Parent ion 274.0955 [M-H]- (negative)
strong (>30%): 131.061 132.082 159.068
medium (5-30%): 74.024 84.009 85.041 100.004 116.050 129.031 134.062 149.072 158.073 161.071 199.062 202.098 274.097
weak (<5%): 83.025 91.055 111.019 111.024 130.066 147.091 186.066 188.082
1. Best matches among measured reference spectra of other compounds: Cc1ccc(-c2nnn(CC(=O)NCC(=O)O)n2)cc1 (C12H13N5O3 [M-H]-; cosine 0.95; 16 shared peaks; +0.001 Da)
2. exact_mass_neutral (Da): 275.1018
3. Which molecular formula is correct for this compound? C12H13N5O3
4. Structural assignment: Cc1ccccc1-c1nnn(CC(=O)NCC(=O)O)n1
5. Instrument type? Bruker timsTOF Pro 2
6. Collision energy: 20/40/60 eV combined
7. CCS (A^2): 168.6
